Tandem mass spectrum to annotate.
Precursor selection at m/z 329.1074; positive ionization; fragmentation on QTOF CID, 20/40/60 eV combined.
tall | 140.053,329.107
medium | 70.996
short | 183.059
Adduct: [M+H]+
Formula: C16H16N4O2S
Groups: amide; nitrile; benzene ring; thiazole
Smiles: O=C(NCc1csc(C(C)C)n1)C(=O)Nc1ccc(C#N)cc1
